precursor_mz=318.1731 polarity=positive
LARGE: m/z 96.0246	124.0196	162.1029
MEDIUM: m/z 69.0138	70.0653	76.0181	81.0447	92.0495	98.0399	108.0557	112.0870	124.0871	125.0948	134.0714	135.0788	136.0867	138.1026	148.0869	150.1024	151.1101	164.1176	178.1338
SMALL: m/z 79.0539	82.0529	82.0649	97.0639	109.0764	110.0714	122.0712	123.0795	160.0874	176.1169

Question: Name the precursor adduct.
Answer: [M+H]+
Question: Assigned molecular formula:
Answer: C16H20FN5O
Question: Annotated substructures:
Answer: amide; pyridine; piperidine; aryl fluoride
Question: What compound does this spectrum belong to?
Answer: 3-fluoro-4-{2-[5-(propan-2-yl)-1H-1,2,4-triazol-3-yl]piperidine-1-carbonyl}pyridine
Question: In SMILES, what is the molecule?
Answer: CC(C)c1nc(C2CCCCN2C(=O)c2ccncc2F)n[nH]1
Question: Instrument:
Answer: Bruker timsTOF Pro 2
Question: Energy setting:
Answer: 60 eV
Question: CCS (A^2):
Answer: 174.2
